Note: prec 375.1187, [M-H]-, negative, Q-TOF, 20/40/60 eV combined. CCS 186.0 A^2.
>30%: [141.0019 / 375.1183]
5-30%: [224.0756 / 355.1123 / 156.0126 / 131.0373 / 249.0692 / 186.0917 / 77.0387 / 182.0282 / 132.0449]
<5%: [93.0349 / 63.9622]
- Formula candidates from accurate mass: C19H21FN2O3S (+0.8 ppm), C19H19ClF2N4 (-1.7 ppm), C14H19F3N6OS (-8.9 ppm); 128 CHNOPSFCl formulas within 10 ppm
- Neutral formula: C19H21FN2O3S
- Assign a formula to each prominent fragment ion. 355.1123 C19H19N2O3S-, 249.0692 C12H13N2O2S-, 186.0917 C12H12NO-, 182.0282 C8H8NO2S-, 156.0126 C6H6NO2S-, 141.0019 C6H5O2S-, 131.0373 C8H5NO-, 77.0387 C6H5-
- How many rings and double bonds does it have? 10
- SMILES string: O=C(NCc1ccccc1F)C1CCCN(S(=O)(=O)c2ccccc2)C1
